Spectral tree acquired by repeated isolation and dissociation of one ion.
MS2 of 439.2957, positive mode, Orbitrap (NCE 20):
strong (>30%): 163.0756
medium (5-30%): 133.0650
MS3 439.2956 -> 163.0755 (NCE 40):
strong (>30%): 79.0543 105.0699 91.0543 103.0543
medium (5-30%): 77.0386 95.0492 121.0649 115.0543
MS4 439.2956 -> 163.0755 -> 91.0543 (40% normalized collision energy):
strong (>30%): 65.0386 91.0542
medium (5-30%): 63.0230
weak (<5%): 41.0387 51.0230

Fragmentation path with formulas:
C27H39N2O3+ -(C17H28N2O)-> C10H11O2+ -(C3H4O2)-> C7H7+
adduct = [M+H]+
formula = C27H38N2O3
smiles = CCCC(N(NC(=O)c1cccc(OC)c1CC)C(=O)c1cc(C)cc(C)c1)C(C)(C)C
name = Veledimex
